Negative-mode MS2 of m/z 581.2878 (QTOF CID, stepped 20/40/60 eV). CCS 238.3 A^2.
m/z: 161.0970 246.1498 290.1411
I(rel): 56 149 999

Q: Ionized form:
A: [2M-H]-
Q: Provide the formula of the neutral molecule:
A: C16H21NO4
Q: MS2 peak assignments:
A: 290.1411 C16H20NO4-, 246.1498 C15H20NO2-, 161.0970 C11H13O-
Q: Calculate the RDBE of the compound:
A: 7
Q: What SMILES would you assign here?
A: CCC(NC(=O)c1cccc(OC2CCCC2)c1)C(=O)O
